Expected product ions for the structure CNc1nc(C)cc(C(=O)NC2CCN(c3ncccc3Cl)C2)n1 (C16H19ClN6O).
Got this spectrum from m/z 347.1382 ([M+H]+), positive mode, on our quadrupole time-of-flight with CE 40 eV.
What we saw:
[141.022, 100 C6H6ClN2+ / 181.053, 93 C9H10ClN2+ / 122.072, 67 C6H8N3+ / 166.030, 19 / 111.995, 19 C5H3ClN+ / 95.061, 18 C5H7N2+ / 153.022, 16 C7H6ClN2+ / 139.006, 11 C6H4ClN2+ / 129.022, 9 C5H6ClN2+ / 179.038, 8 C9H8ClN2+ / 219.125, 8 / 145.077, 8 C9H9N2+ / 164.027, 6 C9H7ClN+ / 207.125, 6 / 201.114, 6 C11H13N4+ / 189.113, 5 C10H13N4+ / 149.083, 4 / 152.026, 4 C8H7ClN+ / 81.046, 4 C4H5N2+ / 124.088, 3 C6H10N3+]
Ion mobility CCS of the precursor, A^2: 184.2
